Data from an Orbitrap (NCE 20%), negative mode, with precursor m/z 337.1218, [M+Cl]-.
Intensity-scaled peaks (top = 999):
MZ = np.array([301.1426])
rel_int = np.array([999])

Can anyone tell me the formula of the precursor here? C18H22ClO4-
From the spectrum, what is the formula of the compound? C18H22O4
Degree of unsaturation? 8
Deduced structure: CC(Cc1ccc(O)c(O)c1)C(C)Cc1ccc(O)c(O)c1
Compound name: Masoprocol
Most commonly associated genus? Larrea
